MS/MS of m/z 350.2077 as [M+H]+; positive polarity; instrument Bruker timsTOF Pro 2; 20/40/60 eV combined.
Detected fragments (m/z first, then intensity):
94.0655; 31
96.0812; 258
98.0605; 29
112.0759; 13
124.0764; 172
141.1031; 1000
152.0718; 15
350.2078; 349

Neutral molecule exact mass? 349.2002
What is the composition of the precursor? C18H28N3O4+
What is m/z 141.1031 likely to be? C7H13N2O+
MolecularFormula: C18H27N3O4
Total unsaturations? 7
What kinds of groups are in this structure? amide; methoxy; tertiary amine; benzene ring; pyrrolidine
Proposed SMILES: COc1ccc(CCNC(=O)C(C)N2CCC(C(N)=O)C2)cc1OC
